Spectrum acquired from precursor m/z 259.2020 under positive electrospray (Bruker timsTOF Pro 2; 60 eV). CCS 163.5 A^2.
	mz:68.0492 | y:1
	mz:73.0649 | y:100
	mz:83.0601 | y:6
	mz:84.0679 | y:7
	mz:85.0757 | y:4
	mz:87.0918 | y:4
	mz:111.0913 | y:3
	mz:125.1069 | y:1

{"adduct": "[M+H]+", "neutral_mass": "258.1943", "formula": "C13H26N2O3", "name": "1-[4-(1-hydroxybutan-2-yl)piperazin-1-yl]-2-methoxy-2-methylpropan-1-one", "smiles": "CCC(CO)N1CCN(C(=O)C(C)(C)OC)CC1"}
